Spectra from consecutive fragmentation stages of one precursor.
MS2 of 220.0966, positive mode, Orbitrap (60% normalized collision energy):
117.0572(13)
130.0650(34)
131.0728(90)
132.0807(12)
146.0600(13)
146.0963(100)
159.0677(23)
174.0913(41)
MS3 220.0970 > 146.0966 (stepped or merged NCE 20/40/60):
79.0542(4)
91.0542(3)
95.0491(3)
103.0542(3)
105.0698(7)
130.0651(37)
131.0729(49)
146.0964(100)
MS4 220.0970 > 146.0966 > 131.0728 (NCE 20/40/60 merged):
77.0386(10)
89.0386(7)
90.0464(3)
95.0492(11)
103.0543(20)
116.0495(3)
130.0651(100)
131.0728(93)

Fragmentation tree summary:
C12H14NO3+ -(C2H2O3)-> C10H12N+ -(CH3)-> C9H9N+
ADDUCT	[M+H]+
FORMULA	C12H13NO3
SMILES	C(=O)(O)C1(C)CC(=O)N(C)c2ccccc21
